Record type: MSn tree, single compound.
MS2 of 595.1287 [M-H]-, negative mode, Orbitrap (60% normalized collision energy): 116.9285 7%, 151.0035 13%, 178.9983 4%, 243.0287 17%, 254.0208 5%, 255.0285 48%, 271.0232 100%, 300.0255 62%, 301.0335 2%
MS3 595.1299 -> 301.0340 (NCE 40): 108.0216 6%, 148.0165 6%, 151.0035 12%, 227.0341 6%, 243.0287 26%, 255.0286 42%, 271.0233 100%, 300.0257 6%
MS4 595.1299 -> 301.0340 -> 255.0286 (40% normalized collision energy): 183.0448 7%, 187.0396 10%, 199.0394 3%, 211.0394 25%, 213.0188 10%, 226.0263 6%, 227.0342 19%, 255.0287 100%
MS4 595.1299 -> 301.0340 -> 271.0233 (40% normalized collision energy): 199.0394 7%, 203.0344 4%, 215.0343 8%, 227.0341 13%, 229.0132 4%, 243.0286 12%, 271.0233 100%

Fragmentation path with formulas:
C26H27O16- -(C11H18O9)-> C15H9O7- -(CH2O2)-> C14H7O5-
C26H27O16- -(C11H18O9)-> C15H9O7- -(CH2O)-> C14H7O6-
FORMULA: C26H28O16
CLASS: Flavonoids / Flavonoid glycosides
SMILES: O=c1c(OC2OC(CO)C(O)C(O)C2OC2OCC(O)(CO)C2O)c(-c2ccc(O)c(O)c2)oc2cc(O)cc(O)c12
